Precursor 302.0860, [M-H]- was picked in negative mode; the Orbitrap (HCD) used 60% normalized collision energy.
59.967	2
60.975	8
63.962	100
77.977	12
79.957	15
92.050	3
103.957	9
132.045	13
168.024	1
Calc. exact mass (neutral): 303.0929. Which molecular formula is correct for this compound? C16H17NO3S. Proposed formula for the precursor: C16H16NO3S-. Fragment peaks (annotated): 103.957 C2O3S-; 79.957 O3S-; 77.977 CH2O2S-; 63.962 O2S-; 60.975 CHOS-. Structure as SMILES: Cc1ccc(CS(=O)(=O)CC(=O)Nc2ccccc2)cc1.
